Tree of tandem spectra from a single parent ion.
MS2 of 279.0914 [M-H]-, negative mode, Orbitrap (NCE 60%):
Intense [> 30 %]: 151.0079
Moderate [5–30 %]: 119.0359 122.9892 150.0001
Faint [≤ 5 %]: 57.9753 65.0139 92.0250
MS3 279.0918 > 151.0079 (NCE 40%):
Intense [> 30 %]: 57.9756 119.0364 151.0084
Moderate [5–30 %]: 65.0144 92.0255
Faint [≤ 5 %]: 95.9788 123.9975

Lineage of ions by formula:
C12H15N4O2S- -(C7H12O2)-> C5H3N4S-
1. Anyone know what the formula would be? C12H16N4O2S
2. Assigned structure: CCOC(=O)CCC(C)Sc1nc2ncncc2[nH]1
